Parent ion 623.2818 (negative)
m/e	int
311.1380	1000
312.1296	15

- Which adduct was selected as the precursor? [2M-H]-
- Monoisotopic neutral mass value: 312.1447
- Which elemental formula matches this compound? C14H16N8O
- Precursor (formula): C28H31N16O2-
- Key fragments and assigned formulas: 311.1380 C14H15N8O-
- Calculate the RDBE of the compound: 11
- MS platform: Bruker timsTOF Pro 2
- Energy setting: 20 eV
- Collision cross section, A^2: 236.4
